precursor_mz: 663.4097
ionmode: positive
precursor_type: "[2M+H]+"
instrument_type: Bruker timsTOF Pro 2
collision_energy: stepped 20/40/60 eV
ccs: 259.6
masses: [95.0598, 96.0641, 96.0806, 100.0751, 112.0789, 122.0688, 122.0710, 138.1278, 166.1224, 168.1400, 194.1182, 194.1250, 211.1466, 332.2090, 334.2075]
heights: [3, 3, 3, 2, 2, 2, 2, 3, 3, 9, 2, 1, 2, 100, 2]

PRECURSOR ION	C34H51N10O4+
FRAGMENTS	332.2090 C17H26N5O2+, 168.1400 C10H18NO+, 166.1224 C10H16NO+
FORMULA	C17H25N5O2
SMILES	CC(C)CC(c1nc(Cc2cncn2C)no1)N1CCCCC1=O
